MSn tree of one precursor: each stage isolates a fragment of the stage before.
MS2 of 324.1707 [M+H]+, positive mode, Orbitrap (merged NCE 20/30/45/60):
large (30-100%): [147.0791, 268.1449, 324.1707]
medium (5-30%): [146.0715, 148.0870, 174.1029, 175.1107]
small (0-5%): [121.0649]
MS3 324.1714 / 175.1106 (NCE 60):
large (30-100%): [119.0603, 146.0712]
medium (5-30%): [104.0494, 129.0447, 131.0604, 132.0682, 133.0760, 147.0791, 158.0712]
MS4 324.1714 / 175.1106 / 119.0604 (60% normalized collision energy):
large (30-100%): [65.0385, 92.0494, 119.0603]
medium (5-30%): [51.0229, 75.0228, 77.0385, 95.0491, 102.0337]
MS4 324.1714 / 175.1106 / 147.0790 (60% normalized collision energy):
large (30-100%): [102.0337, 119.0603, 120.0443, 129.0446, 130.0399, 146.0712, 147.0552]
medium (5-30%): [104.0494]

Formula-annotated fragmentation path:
C19H22N3O2+, minus C9H9O2 gives C10H13N3+, minus C2H4 gives C8H9N3+
Question: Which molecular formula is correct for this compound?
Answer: C19H21N3O2
Question: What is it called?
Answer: N-[1-methyl-3-(2-phenoxyethyl)-1,3-dihydro-2H-benzimidazol-2-ylidene]propanamide
Question: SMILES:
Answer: CCC(=O)N=c1n(C)c2ccccc2n1CCOc1ccccc1
